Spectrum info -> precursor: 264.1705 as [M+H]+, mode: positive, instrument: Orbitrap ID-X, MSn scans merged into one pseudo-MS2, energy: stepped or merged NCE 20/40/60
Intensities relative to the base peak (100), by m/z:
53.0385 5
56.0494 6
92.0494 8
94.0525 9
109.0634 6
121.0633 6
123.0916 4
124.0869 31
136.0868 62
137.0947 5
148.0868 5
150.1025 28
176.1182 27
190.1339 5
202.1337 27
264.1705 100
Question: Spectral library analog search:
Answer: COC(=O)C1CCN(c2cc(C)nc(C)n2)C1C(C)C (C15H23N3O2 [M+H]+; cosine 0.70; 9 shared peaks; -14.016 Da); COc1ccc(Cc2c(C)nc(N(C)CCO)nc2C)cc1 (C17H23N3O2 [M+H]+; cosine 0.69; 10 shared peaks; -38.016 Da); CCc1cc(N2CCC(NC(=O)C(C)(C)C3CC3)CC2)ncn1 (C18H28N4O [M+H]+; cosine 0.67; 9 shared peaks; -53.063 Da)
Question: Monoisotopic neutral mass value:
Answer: 263.1634
Question: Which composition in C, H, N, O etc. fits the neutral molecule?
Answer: C14H21N3O2
Question: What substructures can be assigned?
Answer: carboxylic acid; piperidine; pyrimidine
Question: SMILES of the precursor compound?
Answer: CCc1cc(N2CCCC(CCC(=O)O)C2)ncn1
